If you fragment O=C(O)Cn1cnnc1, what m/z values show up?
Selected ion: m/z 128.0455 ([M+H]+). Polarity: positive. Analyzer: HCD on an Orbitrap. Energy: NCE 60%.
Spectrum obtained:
# m/z;intensité;attribution
70.0397;100;C2H4N3+
43.0290;14;
83.0475;13;C3H5N3+
55.0289;6;
128.0452;3;C4H6N3O2+
